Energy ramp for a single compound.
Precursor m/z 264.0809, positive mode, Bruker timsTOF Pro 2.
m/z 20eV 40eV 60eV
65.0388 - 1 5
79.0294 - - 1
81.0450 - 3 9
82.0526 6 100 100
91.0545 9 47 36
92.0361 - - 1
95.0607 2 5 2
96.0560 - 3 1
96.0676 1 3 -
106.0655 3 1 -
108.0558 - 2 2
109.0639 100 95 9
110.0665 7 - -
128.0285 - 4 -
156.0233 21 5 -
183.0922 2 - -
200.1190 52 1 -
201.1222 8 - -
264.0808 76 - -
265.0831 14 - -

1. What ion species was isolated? [M+H]+
2. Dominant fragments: 156.0233 C5H6N3OS+, 91.0545 C7H7+
3. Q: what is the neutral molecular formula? C12H13N3O2S
4. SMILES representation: Nc1ccc(NS(=O)(=O)Cc2ccccc2)cn1
